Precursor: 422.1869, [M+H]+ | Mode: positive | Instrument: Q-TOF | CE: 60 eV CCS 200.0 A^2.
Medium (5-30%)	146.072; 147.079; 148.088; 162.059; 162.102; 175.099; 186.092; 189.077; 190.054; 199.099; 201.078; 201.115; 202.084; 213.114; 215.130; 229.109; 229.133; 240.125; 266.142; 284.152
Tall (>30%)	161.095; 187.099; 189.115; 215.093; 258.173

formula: C19H27N5O4S
fragments: 258.173 C14H20N5+; 215.093 C11H11N4O+; 201.115 C11H13N4+; 201.078 C10H9N4O+; 189.115 C10H13N4+; 187.099 C10H11N4+; 175.099 C9H11N4+; 162.102 C9H12N3+
rdbe: 9
groups: ester, sulfone, tertiary amine, pyridine, piperazine, pyrazole
smiles: CCOC(=O)c1cnc2c(c(C)nn2C)c1N1CCN(C2CCS(=O)(=O)C2)CC1
